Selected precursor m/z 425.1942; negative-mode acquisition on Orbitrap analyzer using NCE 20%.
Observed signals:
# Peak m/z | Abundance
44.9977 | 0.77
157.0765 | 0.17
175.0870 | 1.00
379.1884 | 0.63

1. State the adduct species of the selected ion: [M+HCOO]-
2. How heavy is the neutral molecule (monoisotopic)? 380.1961
3. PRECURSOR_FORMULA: C21H25N6O4-
4. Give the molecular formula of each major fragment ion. 379.1884 C20H23N6O2-; 175.0870 C10H11N2O-; 157.0765 C10H9N2-
5. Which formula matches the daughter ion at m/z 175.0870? C10H11N2O-
6. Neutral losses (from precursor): CH2O2 (formic acid from the adduct) to 379.1884
7. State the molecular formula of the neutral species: C20H24N6O2
8. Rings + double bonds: 12
9. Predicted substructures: lactam, urea, benzene ring, piperidine, pyrimidine
10. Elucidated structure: O=C(Nc1ccccc1N1CCCC1=O)NC1CCCN(c2ncccn2)C1
